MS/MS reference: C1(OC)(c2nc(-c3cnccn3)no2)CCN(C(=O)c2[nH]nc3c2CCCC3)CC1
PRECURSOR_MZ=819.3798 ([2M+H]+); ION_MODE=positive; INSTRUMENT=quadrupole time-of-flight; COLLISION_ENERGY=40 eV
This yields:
m/z          Int.
=========================
149.072      5
262.156      2
378.168      9
410.194      100
Ion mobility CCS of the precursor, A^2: 276.7
